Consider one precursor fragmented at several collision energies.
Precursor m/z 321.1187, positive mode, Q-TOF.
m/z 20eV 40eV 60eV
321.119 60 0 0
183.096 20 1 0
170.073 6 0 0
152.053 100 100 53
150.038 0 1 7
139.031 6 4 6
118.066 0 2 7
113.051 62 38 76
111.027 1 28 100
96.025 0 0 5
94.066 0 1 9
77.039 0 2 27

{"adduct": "[M+H]+", "fragments": "152.053 C8H10NS+, 113.051 C5H6FN2+", "formula": "C15H17FN4OS", "smiles": "C1Cc2nc(C)sc2C(N(C)C(=O)Nc2ccncc2F)C1", "name": "1-(3-fluoropyridin-4-yl)-3-methyl-3-(2-methyl-4,5,6,7-tetrahydro-1,3-benzothiazol-7-yl)urea"}
